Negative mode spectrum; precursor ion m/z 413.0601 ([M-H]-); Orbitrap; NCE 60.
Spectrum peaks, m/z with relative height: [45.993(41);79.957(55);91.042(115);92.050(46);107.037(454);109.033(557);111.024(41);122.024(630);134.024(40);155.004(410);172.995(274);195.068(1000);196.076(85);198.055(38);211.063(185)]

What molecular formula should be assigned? C20H15FN2O5S. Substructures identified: carboxylic acid; amide; aniline nitrogen; sulfonamide; benzene ring; aryl fluoride. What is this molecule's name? 2-({4-[(4-fluoroanilino)sulfonyl]anilino}carbonyl)benzoic acid. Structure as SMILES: O=C(O)c1ccccc1C(=O)Nc1ccc(S(=O)(=O)Nc2ccc(F)cc2)cc1.
